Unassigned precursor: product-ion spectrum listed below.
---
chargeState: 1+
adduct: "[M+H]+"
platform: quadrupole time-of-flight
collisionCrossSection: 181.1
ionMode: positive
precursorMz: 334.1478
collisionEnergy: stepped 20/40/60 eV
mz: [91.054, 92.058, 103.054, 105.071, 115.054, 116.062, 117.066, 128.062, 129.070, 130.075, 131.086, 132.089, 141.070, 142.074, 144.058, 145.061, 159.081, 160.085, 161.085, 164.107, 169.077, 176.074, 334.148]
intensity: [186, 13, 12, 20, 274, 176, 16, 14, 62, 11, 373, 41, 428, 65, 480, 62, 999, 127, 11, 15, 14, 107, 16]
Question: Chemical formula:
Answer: C18H23NO3S
Question: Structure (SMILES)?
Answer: C=CCN(C(=O)C1CC1c1cccc(C)c1)C1CCS(=O)(=O)C1
Question: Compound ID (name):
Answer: N-(1,1-dioxo-1lambda6-thiolan-3-yl)-2-(3-methylphenyl)-N-(prop-2-en-1-yl)cyclopropane-1-carboxamide
